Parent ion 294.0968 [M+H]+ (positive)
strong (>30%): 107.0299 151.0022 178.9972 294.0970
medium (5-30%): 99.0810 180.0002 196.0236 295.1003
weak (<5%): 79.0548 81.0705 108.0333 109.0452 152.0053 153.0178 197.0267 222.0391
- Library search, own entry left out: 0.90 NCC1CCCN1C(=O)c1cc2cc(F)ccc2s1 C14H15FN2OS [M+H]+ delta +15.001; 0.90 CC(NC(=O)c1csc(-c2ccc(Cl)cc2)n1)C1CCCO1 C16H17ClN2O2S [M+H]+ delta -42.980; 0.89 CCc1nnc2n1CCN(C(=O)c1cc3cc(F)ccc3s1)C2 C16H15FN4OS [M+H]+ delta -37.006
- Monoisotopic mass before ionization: 293.0886
- Formula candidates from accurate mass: C10H19F4NS2 (+0.1 ppm), C8H16FN7S2 (+0.9 ppm), C7H18ClF2N5OS (+2.2 ppm), C15H16FNO2S (+3.2 ppm); 37 CHNOPSFCl formulas within 10 ppm
- Give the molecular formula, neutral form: C15H16FNO2S
- Note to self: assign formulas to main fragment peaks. 196.0236 C9H7FNOS+; 178.9972 C9H4FOS+; 153.0178 C8H6FS+; 151.0022 C8H4FS+; 99.0810 C6H11O+
- Hallmark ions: 109.0452 = fluorobenzyl
- Title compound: 4-fluoro-N-[1-(oxolan-2-yl)ethyl]-1-benzothiophene-2-carboxamide
- What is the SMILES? c12cc(C(=O)NC(C)C3CCCO3)sc1cccc2F
- Instrument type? Bruker timsTOF Pro 2
- CE: stepped 20/40/60 eV
- CCS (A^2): 164.8
